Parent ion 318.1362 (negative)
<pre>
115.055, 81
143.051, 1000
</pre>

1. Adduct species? [M-H]-
2. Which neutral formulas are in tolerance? C18H17N5O (+0.5 ppm), C7H20ClF2N9O (-4.0 ppm), C12H21F4NO4 (+8.8 ppm); 32 CHNOPSFCl formulas within 10 ppm
3. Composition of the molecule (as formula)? C18H17N5O
4. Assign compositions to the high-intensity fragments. 143.051 C10H7O-; 115.055 C9H7-
5. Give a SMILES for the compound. Cc1cc(NCCOc2cccc3ccccc23)n2ncnc2n1
6. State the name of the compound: 5-methyl-N-[2-(naphthalen-1-yloxy)ethyl]-[1,2,4]triazolo[1,5-a]pyrimidin-7-amine
7. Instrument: Bruker timsTOF Pro 2
8. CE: 60 eV
9. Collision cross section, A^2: 184.3
